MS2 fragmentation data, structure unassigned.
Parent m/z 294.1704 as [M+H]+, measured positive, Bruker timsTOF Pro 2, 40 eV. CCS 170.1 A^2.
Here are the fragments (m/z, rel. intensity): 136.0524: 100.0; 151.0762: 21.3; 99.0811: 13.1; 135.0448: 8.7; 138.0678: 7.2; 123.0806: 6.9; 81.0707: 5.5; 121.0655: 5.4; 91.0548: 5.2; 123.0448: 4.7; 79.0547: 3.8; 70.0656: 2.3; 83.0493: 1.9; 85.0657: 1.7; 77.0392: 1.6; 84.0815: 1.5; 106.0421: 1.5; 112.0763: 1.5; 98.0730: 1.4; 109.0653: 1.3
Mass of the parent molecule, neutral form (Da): 293.1627. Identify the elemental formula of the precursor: C16H24NO4+. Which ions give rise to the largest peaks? 151.0762 C9H11O2+; 138.0678 C8H10O2+; 136.0524 C8H8O2+; 135.0448 C8H7O2+; 123.0806 C8H11O+; 121.0655 C8H9O+; 99.0811 C6H11O+; 81.0707 C6H9+. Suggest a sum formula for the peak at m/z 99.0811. C6H11O+. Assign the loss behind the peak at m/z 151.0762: C7H13NO2. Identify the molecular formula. C16H23NO4. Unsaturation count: 6. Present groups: amide, methoxy, benzene ring. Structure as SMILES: COc1cc(C)ccc1OCC(=O)NCC1(C)CCCO1.
